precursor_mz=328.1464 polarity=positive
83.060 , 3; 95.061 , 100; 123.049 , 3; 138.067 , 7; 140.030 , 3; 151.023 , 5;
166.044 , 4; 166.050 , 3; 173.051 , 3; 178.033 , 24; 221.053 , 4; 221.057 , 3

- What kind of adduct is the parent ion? [M+H]+
- Which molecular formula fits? C15H19F2N3O3
- Fragment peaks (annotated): 221.053 C11H7F2N2O+; 95.061 C5H7N2+; 83.060 C4H7N2+
- Sum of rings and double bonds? 7
- Which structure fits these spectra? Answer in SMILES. Cn1nccc1C(NC(=O)CC12CCCCC1C2(F)F)C(=O)O
- Instrument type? Bruker timsTOF Pro 2
- Which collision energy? 60 eV
- CCS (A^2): 174.9
